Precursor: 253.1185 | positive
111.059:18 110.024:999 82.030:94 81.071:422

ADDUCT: [M+H]+
NEUTRAL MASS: 252.1110
CANDIDATE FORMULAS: C12H16N2O4 (+0.9 ppm), C12H22ClFS (-1.0 ppm), C12H16F4O (-9.9 ppm); 15 CHNOPSFCl formulas within 10 ppm
FORMULA: C12H16N2O4
PRECURSOR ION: C12H17N2O4+
RDBE: 6
SMILES: Cc1ncoc1C(=O)NCC(CC1CC1)C(=O)O
INSTRUMENT: Bruker timsTOF Pro 2
COLLISION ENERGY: 40 eV
CCS: 156.5
